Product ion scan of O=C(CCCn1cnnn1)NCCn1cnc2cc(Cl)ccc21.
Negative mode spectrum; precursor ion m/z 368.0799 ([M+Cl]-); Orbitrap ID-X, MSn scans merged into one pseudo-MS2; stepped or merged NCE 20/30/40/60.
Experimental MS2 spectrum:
mz,intensity
64.0192,3
69.0201,7
88.0193,3
115.0302,39
151.0066,100
304.0960,15
332.1022,9
368.0788,7
